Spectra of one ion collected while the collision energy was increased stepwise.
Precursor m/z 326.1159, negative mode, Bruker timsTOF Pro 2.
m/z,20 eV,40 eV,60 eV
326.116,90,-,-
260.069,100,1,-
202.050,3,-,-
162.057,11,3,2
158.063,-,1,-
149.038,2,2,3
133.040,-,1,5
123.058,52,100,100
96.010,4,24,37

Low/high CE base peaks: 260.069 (C12H10N3O4-) / 123.058 (C6H7N2O-).
Adduct	[M-H]-
Formula	C17H17N3O4
Smiles	Cc1ccc(O)c(NC(=O)CN2C(=O)C3C4C=CC(C4)C3C2=O)n1
